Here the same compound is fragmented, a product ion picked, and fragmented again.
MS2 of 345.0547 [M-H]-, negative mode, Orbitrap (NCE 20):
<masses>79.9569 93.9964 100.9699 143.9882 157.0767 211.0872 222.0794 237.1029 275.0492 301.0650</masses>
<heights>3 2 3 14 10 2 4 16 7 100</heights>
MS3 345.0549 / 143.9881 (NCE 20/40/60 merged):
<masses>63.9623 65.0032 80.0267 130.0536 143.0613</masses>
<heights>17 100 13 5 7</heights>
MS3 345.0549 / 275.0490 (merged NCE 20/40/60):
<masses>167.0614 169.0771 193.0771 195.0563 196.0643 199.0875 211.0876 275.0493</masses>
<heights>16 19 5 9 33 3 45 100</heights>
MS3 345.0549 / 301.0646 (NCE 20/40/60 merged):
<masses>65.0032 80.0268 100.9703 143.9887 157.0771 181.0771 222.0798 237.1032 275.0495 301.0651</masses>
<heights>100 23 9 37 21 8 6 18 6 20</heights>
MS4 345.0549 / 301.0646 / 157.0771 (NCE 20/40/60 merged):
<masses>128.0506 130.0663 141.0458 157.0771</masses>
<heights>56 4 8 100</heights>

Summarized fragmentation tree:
C16H13N2O5S-, minus C11H9N2O2 gives C5H4O3S-
C16H13N2O5S-, minus C3H2O2 gives C13H11N2O3S-
C16H13N2O5S-, minus CO2 gives C15H13N2O3S-, minus C5H4O3S gives C10H9N2-
1. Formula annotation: C16H14N2O5S
2. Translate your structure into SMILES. Cc1oc(C(=O)O)cc1S(=O)(=O)N(C)c1cccc2cccnc12
